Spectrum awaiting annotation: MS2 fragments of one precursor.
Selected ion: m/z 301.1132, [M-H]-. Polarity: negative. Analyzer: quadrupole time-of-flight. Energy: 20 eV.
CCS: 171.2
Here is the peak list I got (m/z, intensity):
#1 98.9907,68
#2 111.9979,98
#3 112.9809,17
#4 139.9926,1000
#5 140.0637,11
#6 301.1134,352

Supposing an [M-H]- ion, M works out to 301.1132 + 1.0073 = 302.1205 Da.
Accurate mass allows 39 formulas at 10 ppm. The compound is C15H18N4OS (+1.1 ppm, 9 rings plus double bonds).
With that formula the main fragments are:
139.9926 C4H2N3OS-, loss of C11H15N
111.9979 C3H2N3S-, loss of C12H15NO
98.9907 C4H3OS-, loss of C11H14N4
Interpreted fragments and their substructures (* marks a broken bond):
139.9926 *C(=O)CSc1nnc[nH]1
111.9979 *CSc1nnc[nH]1
The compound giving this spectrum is 1-[3-(2-methylphenyl)pyrrolidin-1-yl]-2-(4H-1,2,4-triazol-3-ylsulfanyl)ethan-1-one, C15H18N4OS, SMILES Cc1ccccc1C1CCN(C(=O)CSc2nnc[nH]2)C1.
